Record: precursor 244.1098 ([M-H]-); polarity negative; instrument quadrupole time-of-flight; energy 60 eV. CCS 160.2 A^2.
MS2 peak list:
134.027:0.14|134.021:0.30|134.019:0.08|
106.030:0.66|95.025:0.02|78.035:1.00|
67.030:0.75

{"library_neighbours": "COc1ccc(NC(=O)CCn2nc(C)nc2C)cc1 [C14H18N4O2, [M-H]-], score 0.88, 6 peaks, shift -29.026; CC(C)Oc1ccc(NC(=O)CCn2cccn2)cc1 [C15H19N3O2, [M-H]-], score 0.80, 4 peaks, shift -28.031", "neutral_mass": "245.1164", "formula": "C13H15N3O2", "precursor_ion": "C13H14N3O2-", "smiles": "COc1ccc(NC(=O)CCn2cccn2)cc1", "name": "N-(4-methoxyphenyl)-3-(1H-pyrazol-1-yl)propanamide"}
